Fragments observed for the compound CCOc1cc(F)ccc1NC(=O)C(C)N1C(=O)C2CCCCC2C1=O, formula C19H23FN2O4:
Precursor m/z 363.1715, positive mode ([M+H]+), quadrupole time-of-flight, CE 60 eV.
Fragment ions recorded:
high (above 30% of base peak): 70.0288 [C3H4NO+], 81.0701 [C6H9+], 109.0649 [C7H9O+], 180.1025 [C10H14NO2+]
mid (5-30%): 67.0544 [C5H7+], 79.0544 [C6H7+], 109.1014, 124.1124 [C8H14N+]
